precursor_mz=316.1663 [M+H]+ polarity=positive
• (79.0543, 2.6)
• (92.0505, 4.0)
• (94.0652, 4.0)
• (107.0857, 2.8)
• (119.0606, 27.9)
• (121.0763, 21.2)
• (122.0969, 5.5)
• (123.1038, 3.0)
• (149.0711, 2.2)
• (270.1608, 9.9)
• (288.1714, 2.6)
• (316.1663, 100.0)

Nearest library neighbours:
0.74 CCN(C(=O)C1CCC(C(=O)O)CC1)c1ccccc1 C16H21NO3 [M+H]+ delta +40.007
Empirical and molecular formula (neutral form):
C17H21N3O3
functional_groups:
carboxylic acid; amide; pyrrolidine; pyrimidine
Give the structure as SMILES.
O=C(c1ccnc(C2CC2)n1)N1CC2CCCCC2(C(=O)O)C1
MS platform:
Bruker timsTOF Pro 2
CE:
20/40/60 eV combined
Collision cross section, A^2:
179.4
